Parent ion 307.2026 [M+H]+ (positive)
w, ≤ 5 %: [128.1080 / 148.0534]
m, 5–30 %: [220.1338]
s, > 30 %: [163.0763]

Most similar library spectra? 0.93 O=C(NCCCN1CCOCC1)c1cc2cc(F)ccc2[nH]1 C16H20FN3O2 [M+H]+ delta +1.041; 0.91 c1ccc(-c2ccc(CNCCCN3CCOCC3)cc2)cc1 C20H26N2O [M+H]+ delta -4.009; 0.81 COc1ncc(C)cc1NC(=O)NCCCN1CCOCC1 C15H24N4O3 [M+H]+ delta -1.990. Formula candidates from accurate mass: C10H26N8OS (+1.0 ppm), C17H26N2O3 (+3.2 ppm), C11H27N6O2P (+6.6 ppm); 15 CHNOPSFCl formulas within 10 ppm. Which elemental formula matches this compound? C17H26N2O3. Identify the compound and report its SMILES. c1(C(=O)NCC(C)N2CCOCC2)ccc(C(C)C)cc1O. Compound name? 2-hydroxy-N-[2-(morpholin-4-yl)propyl]-4-(propan-2-yl)benzamide. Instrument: Bruker timsTOF Pro 2. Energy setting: 40 eV. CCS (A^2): 178.2.
